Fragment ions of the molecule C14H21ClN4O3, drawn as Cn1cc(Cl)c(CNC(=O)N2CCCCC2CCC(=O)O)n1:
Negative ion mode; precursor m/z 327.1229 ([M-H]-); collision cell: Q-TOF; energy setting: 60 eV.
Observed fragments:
**Major, 30-100%** 156.103 [C8H14NO2-]	110.098 [C7H12N-]
**Moderate, 5-30%** 138.092 [C8H12NO-]	136.078 [C8H10NO-]
CCS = 175.9
